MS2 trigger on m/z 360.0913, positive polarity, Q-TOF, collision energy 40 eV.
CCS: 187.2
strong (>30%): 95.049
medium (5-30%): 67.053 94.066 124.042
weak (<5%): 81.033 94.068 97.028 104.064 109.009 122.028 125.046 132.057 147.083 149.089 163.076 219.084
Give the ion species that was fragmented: [M+H-NH3]+. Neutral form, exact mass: 376.1093. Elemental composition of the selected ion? C18H18NO5S+. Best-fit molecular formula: C18H20N2O5S. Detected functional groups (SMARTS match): amide; benzene ring; furan. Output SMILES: NC(=O)C1CCCC1NC(=O)c1ccc(CS(=O)(=O)c2ccccc2)o1.
